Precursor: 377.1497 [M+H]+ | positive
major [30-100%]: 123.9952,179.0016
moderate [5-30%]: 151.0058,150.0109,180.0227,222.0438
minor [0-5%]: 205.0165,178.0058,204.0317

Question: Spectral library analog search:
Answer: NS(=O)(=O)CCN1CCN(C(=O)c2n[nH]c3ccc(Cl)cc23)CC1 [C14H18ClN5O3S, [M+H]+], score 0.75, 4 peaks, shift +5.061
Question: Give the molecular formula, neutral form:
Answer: C17H21ClN6O2
Question: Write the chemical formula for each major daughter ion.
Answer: 180.0227 C9H7ClNO+; 150.0109 C8H5ClN+; 123.9952 C6H3ClN+
Question: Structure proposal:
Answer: C(=O)(c1cc(Cl)ccc1-n1cnnn1)N1CCN(CC2CCCO2)CC1
Question: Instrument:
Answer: Bruker timsTOF Pro 2
Question: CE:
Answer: 60 eV
Question: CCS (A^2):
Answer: 187.8
